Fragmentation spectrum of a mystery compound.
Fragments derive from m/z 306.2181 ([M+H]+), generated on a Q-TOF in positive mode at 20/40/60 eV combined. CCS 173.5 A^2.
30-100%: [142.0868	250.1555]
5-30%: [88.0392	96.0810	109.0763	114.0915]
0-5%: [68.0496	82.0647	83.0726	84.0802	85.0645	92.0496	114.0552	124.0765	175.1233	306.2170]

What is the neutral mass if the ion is [M+H]+? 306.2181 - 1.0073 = 305.2108 Da.
9 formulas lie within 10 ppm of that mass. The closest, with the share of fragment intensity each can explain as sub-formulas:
C17H27N3O2 +1.6 ppm, 96%
C14H28FN3O3 -2.1 ppm, 36%
C15H32NO3P -3.8 ppm, 36%
Final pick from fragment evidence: C17H27N3O2, at +1.6 ppm, RDBE 6.
Fragment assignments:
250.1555 C13H20N3O2+, loss of butene (C4H8)
142.0868 C7H12NO2+, loss of C10H16N2
114.0915 C6H12NO+, loss of C11H16N2O
114.0552 C5H8NO2+, loss of C12H20N2
109.0763 C6H9N2+, loss of C11H19NO2
96.0810 C6H10N+, loss of C11H18N2O2
88.0392 C3H6NO2+, loss of C14H22N2
83.0726 C5H9N+, loss of C12H19N2O2
Which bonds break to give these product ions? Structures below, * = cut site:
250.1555 *OC(=O)CN1CCC(Nc2cccc(C)n2)CC1
109.0763 *Nc1cccc(C)n1
96.0810 *CN1CCC(*)CC1
83.0726 *C1CCN(*)CC1
Output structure Cc1cccc(NC2CCN(CC(=O)OC(C)(C)C)CC2)n1, formula C17H27N3O2.
